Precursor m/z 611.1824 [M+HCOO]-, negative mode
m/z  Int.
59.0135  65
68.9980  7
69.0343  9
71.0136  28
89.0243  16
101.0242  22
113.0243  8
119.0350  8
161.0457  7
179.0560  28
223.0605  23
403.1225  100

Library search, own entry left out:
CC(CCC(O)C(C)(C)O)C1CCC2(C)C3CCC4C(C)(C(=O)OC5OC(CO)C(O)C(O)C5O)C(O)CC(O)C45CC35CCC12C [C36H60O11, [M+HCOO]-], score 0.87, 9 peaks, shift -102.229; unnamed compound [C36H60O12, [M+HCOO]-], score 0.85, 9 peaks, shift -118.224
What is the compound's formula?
C23H34O16
Which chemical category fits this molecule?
Terpene glycosides
Please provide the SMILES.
O(C1OC=C(C(=O)OC)C(CC(=O)OC2OC(CO)C(O)C(O)C2O)C1=CC)C1OC(CO)C(O)C(O)C1O
So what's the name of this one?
Methyl glucooleoside
Isolated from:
Syringa vulgaris, Syringa josikaea
Which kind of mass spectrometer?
Orbitrap ID-X, MSn scans merged into one pseudo-MS2
CE:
merged NCE 15/20/40/60
